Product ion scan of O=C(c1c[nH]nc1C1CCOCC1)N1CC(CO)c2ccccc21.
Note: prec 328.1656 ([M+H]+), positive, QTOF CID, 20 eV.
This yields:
strong (>30%): 179.0824
medium (5-30%): 132.0814 328.1652 133.0768 150.0920
weak (<5%): 151.0874 161.0710 130.0652
Ion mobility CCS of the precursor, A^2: 173.5
